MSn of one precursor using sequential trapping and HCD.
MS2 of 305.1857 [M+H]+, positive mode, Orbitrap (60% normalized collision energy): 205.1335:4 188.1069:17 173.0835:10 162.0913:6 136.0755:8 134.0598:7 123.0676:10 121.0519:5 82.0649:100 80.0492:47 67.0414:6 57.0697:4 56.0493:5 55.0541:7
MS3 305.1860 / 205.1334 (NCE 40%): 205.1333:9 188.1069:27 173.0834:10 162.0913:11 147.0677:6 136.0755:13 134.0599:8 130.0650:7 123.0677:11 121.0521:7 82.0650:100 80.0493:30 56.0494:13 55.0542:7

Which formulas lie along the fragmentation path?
C17H25N2O3+, minus C5H8O2 gives C12H17N2O+
FORMULA	C17H24N2O3
SMILES	C1C2CN(c3ccccc3OC)C1CN2C(=O)OC(C)(C)C
